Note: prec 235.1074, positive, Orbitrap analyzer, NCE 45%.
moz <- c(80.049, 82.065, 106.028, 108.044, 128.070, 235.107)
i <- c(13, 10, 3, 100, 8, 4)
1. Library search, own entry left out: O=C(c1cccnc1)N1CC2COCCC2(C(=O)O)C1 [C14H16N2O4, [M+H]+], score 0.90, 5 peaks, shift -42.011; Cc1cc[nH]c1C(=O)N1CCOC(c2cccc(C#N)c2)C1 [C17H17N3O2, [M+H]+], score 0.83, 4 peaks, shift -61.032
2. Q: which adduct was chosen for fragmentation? [M+H]+
3. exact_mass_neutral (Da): 234.1004
4. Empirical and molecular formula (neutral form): C12H14N2O3
5. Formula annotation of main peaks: 128.070 C6H10NO2+, 108.044 C6H6NO+, 106.028 C6H4NO+, 82.065 C5H8N+, 80.049 C5H6N+
6. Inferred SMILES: O=C(O)C1CCN(C(=O)c2cccnc2)CC1
